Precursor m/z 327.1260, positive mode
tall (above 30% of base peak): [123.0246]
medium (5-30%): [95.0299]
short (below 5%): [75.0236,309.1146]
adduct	[M+H]+
neutral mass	326.1179
candidate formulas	C17H15FN4O2 (+2.5 ppm), C10H23N4O4PS (+2.9 ppm), C20H14N4O (+6.0 ppm), C16H23ClN2OS (-9.9 ppm); 55 CHNOPSFCl formulas within 10 ppm
formula	C17H15FN4O2
precursor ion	C17H16FN4O2+
fragments	309.1146 C17H14FN4O+; 123.0246 C7H4FO+; 95.0299 C6H4F+
neutral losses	H2O (water) to 309.1146
smiles	c1(OCCn2cncn2)cccc(NC(=O)c2cccc(F)c2)c1
name	3-fluoro-N-{3-[2-(1H-1,2,4-triazol-1-yl)ethoxy]phenyl}benzamide
instrument	Bruker timsTOF Pro 2
collision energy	40 eV
ccs	170.7
